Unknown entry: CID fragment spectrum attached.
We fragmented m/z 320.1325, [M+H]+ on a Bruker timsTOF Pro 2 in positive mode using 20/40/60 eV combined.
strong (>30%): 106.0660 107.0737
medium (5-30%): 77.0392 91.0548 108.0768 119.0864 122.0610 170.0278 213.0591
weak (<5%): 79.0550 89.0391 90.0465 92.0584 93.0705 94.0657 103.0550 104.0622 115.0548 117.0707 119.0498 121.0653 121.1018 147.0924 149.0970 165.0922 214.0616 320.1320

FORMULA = C17H21NO3S
NAME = 2-methoxy-N-(2-methylphenyl)-5-(propan-2-yl)benzene-1-sulfonamide
SMILES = COc1ccc(C(C)C)cc1S(=O)(=O)Nc1ccccc1C
